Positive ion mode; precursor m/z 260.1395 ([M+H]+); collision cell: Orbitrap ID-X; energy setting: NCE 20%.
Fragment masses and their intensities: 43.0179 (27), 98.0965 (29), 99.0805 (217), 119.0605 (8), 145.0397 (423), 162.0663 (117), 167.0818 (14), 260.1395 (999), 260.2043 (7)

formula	C14H17N3O2
smiles	CC1OCCC1(C)NC(=O)c1cccc2[nH]ncc12
